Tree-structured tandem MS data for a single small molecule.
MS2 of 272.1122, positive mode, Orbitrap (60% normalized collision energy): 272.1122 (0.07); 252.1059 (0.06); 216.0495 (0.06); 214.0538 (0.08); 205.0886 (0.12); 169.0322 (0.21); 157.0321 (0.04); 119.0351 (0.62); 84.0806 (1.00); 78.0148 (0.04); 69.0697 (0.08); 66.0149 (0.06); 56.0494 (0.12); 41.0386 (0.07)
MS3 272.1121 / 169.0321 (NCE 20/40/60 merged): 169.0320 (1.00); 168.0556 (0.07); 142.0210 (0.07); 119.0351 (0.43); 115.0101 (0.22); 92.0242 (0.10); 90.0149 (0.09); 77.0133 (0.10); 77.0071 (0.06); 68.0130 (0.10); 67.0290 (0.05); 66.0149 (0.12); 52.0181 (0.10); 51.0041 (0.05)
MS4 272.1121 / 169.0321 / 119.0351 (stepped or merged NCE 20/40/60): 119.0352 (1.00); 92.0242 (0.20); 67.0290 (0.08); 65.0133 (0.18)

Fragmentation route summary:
C11H13F3N5+, minus C5H10FN gives C6H3F2N4+, minus CF2 gives C5H3N4+
Question: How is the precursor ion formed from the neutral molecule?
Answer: [M+H]+
Question: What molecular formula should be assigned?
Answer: C11H12F3N5
Question: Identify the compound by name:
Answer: 6-(piperidin-1-yl)-2-(trifluoromethyl)-9H-purine
Question: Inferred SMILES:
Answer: FC(F)(F)c1nc(N2CCCCC2)c2[nH]cnc2n1
